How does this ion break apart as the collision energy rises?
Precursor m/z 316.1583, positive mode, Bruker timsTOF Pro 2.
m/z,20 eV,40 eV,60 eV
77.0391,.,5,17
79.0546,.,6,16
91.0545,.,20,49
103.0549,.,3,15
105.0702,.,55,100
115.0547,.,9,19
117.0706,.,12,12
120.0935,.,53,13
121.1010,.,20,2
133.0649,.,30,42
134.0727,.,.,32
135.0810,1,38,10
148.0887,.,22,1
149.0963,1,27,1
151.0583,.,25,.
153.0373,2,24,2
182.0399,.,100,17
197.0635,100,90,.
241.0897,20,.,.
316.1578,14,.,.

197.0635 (C10H13O2S+) dominates at low energy and 105.0702 (C8H9+) at high energy.
{"adduct": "[M+H]+", "formula": "C15H25NO4S", "smiles": "N(CCCO)S(=O)(=O)c1cc(C(C)C)c(C)cc1OCC"}
